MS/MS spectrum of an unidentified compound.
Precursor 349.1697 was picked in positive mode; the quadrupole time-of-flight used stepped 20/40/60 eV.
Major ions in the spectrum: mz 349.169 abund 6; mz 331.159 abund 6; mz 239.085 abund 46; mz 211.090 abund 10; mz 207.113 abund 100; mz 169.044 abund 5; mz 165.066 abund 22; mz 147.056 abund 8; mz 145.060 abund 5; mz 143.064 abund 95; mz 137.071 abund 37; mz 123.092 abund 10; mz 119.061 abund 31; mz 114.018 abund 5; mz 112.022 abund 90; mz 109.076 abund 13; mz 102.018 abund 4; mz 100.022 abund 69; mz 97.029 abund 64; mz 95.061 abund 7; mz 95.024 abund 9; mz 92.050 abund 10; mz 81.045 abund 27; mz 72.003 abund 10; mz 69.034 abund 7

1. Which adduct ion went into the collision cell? [M+H]+
2. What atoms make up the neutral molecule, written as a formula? C17H24N4O2S
3. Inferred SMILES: Cc1csc(CN(C)C(=O)C2CCOC2c2cnn(C(C)C)c2)n1
